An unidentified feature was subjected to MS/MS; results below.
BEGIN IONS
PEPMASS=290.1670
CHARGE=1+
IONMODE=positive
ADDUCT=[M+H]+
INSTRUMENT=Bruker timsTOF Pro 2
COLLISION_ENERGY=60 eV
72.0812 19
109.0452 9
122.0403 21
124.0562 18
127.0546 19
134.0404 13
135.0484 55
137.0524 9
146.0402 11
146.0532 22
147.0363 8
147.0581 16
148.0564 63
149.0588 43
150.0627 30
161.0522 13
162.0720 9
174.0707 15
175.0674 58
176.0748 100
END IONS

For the [M+H]+ case the neutral comes to 290.1670 - 1.0073 = 289.1597 Da.
13 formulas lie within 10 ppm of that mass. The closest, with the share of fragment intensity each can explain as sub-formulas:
C13H21F2N3O2 -1.6 ppm, 19%
C16H20FN3O +2.4 ppm, 92%
C9H17F2N9 +7.7 ppm, 64%
C11H23N5O2S +8.6 ppm, 76%
C13H24FN3OS -9.3 ppm, 19%
m/z 146.0532 unexplained by C11H23N5O2S; explained by C16H20FN3O as C10H7F+.
Formula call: C16H20FN3O | +2.4 ppm | RDBE 8
Explained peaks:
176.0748 C10H9FN2+, loss of C6H12NO
175.0674 C10H8FN2+, loss of C6H13NO
146.0532 C10H7F+, loss of C6H14N3O
122.0403 C7H5FN+, loss of C9H16N2O
72.0812 C4H10N+, loss of C12H11FN2O; valine immonium
Assigned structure CC(C)C(Nc1ccc(F)cc1C#N)C(=O)N1CCCC1; molecular formula C16H20FN3O.
